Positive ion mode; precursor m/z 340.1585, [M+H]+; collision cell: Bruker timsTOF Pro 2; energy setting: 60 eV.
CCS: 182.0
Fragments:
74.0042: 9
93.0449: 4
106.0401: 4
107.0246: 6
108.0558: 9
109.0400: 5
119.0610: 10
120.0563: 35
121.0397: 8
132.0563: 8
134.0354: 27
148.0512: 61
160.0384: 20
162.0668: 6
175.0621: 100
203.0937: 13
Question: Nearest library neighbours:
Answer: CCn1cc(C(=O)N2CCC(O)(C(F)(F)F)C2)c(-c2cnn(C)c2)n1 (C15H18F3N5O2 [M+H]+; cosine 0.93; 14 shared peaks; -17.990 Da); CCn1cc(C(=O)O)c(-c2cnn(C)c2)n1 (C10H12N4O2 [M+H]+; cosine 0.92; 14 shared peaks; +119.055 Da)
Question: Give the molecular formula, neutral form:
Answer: C15H19F2N5O2
Question: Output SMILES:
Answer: CCn1cc(C(=O)N2CCOC(C(F)F)C2)c(-c2cnn(C)c2)n1
